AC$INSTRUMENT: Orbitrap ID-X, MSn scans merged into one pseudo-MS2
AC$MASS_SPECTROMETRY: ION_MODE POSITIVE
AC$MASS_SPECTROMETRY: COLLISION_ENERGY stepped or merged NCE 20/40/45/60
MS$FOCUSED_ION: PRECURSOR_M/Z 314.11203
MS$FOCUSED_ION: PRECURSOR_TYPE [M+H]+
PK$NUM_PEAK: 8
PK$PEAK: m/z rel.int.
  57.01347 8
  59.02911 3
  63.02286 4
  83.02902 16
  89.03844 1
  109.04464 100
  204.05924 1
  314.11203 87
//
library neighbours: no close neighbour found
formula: C17H16FN3S
fragments: 109.04464 C7H6F+
smiles: Fc1ccc(CNc2ncnc3sc4c(c23)CCCC4)cc1
